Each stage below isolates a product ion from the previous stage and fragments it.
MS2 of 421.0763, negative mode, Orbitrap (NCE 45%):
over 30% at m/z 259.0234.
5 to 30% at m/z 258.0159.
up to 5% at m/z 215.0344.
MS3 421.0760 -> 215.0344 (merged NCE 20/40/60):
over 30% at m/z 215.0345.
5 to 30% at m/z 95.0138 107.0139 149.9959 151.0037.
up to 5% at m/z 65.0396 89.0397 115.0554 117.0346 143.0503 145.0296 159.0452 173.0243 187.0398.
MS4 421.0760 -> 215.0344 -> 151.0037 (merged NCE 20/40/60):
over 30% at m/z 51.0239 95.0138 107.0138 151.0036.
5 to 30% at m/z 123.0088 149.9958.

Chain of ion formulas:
C19H17O11- -(C7H10O7)-> C12H7O4-
{"adduct": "[M-H]-", "formula": "C19H18O11", "class": "1-benzopyrans", "smiles": "O=c1c2c(O)cc(OC3OC(CO)C(O)C(O)C3O)cc2oc2c(O)ccc(O)c12"}
